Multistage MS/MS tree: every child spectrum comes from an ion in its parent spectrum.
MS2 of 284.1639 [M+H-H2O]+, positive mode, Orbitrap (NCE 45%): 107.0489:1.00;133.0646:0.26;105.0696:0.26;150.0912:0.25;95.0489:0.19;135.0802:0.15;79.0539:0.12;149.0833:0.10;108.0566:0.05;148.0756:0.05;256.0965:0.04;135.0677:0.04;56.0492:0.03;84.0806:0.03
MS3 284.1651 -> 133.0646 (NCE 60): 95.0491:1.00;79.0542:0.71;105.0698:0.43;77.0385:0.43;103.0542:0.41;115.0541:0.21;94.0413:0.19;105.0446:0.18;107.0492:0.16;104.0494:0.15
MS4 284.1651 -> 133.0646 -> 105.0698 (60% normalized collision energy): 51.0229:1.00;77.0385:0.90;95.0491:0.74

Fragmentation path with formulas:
C18H22NO2+ -(C9H13NO)-> C9H9O+ -(CO)-> C8H9+
{"formula": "C18H23NO3", "name": "isoxsuprine", "smiles": "c1cc(O)ccc1C(O)C(C)NC(C)COc1ccccc1"}
